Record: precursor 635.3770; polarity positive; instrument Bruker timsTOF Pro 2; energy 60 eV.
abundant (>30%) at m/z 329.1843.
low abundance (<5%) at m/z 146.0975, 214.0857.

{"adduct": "[2M+Na]+", "formula": "C17H26N2O3", "groups": "alcohol, urea, benzene ring, piperidine", "smiles": "c1cc(OCC)ccc1CCNC(=O)N1CC(O)CCC1C"}
